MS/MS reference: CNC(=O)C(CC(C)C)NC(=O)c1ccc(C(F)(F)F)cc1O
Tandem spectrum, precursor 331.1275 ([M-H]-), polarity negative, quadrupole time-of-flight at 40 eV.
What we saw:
Peak: 130.087 / 52.0; Peak: 145.027 / 12.5; Peak: 160.014 / 17.7; Peak: 161.022 / 76.2; Peak: 170.023 / 24.2; Peak: 186.017 / 18.2; Peak: 199.025 / 100.0; Peak: 218.044 / 24.2; Peak: 229.085 / 18.0; Peak: 230.043 / 13.3; Peak: 256.046 / 12.2; Peak: 331.126 / 11.5
